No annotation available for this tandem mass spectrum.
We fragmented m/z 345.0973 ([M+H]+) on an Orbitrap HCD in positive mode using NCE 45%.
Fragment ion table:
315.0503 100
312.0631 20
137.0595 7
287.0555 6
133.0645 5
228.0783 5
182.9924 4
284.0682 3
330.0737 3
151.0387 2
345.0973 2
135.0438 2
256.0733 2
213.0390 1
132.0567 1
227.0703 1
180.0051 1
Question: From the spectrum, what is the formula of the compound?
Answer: C18H16O7
Question: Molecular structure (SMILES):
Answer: COc1ccc(-c2cc(=O)c3c(O)c(OC)c(O)c(OC)c3o2)cc1
Question: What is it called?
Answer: Nevadensin
